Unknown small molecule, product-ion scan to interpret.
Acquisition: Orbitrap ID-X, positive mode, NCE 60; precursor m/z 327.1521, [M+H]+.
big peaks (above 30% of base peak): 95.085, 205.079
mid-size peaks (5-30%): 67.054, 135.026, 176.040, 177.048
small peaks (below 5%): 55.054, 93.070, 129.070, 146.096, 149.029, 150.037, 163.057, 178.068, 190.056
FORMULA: C19H22N2OS
SMILES: CCc1ccc(-c2csc(NC(=O)C3CC4CCC3C4)n2)cc1
NAME: N-[4-(4-ethylphenyl)-1,3-thiazol-2-yl]bicyclo[2.2.1]heptane-2-carboxamide
